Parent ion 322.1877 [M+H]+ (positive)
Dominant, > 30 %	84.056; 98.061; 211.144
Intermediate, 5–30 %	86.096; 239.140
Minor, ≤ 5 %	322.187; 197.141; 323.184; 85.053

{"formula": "C15H23N5O3", "smiles": "n1[nH]ccc1NC(=O)C(CC(C)C)NC(=O)C1CCC(=O)N1C", "instrument": "Bruker timsTOF Pro 2", "collision_energy": "20 eV", "ccs": "181.6"}
